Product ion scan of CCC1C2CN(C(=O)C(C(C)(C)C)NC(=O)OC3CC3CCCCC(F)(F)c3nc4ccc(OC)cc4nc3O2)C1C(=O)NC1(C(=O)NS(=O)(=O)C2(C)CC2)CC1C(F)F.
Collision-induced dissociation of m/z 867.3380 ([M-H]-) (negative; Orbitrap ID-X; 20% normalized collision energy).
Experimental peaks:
>30%: 134.027 | 5-30%: 337.136,867.335 [C40H51F4N6O9S-] | <5%: 79.981 [H2NO2S-]
